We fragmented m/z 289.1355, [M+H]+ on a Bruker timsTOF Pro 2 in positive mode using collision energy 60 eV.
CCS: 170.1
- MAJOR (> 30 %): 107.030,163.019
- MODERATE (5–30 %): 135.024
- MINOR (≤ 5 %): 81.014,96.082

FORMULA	C16H17FN2O2
RDBE	9
GROUPS	amide, tertiary amine, benzene ring, piperazine, pyrrolidine, furan, aryl fluoride
NAME	2-(6-fluoro-1-benzofuran-3-carbonyl)-octahydropyrrolo[1,2-a]pyrazine
SMILES	O=C(c1coc2cc(F)ccc12)N1CCN2CCCC2C1
